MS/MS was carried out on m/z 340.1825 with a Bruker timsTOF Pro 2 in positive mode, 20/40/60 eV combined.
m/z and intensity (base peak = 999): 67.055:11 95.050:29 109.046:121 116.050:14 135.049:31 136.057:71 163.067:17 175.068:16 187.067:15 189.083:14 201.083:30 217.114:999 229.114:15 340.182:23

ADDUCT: [M+H]+
FORMULA: C20H22FN3O
PRECURSOR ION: C20H23FN3O+
FRAGMENTS: 217.114 C13H14FN2+, 201.083 C12H10FN2+, 109.046 C7H6F+
SMILES: C(=O)(C#CC(C)C)N1CC(C)(C)C1c1nccn1-c1cccc(F)c1
